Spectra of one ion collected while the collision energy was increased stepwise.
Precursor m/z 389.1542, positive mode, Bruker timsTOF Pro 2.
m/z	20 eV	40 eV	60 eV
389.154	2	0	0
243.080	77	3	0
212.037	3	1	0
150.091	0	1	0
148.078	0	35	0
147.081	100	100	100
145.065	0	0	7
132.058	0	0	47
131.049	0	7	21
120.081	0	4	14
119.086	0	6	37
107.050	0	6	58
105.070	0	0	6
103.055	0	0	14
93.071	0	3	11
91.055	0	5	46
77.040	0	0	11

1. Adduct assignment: [M+H]+
2. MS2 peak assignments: 147.081 C10H11O+, 132.058 C9H8O+, 131.049 C9H7O+, 120.081 C8H10N+, 119.086 C9H11+, 107.050 C7H7O+, 103.055 C8H7+, 93.071 C7H9+
3. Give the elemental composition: C20H24N2O4S
4. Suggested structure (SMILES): CNS(=O)(=O)c1cc(C(=O)NC2CCCc3c(O)cccc32)cc(C)c1C
